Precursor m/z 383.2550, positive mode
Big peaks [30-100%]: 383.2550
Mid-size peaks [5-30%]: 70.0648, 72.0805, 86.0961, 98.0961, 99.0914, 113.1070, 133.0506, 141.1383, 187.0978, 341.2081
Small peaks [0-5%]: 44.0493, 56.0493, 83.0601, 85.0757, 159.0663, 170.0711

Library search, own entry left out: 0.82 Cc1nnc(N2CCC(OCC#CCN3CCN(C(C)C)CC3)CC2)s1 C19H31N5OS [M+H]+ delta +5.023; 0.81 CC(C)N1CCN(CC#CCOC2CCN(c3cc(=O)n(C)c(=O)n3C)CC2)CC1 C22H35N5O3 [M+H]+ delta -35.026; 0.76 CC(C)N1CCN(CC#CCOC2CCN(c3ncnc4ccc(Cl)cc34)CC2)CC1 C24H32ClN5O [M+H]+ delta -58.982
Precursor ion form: [M+H]+
Candidate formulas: C13H34N8O3S (+0.7 ppm), C21H30N6O (-1.0 ppm), C23H39ClS (+4.2 ppm), C15H35ClN6O3 (+4.7 ppm); 19 CHNOPSFCl formulas within 5 ppm
Formula: C21H30N6O
Formula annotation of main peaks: 187.0978 C10H11N4+; 141.1383 C8H17N2+; 133.0506 C6H5N4+; 113.1070 C6H13N2+; 98.0961 C6H12N+; 86.0961 C5H12N+; 72.0805 C4H10N+; 70.0648 C4H8N+
Predicted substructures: tertiary amine, nitrile, piperidine, piperazine, alkyne
Please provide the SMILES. CC(C)N1CCN(CC#CCOC2CCN(c3nccnc3C#N)CC2)CC1
Which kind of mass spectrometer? Orbitrap ID-X
Which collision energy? NCE 20/45/60 merged
